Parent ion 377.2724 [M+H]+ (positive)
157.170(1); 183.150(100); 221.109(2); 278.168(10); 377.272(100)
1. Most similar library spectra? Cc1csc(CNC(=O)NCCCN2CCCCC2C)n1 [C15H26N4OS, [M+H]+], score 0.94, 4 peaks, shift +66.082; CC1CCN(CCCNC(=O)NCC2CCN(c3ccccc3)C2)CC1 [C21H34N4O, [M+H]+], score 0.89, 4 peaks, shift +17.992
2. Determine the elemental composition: C21H33FN4O
3. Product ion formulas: 278.168 C15H21FN3O+; 183.150 C10H19N2O+
4. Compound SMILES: CC1CCCCN1C(C)CNC(=O)NCC1CCN(c2ccc(F)cc2)C1
5. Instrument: Bruker timsTOF Pro 2
6. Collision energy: 20 eV
7. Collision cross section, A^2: 186.8
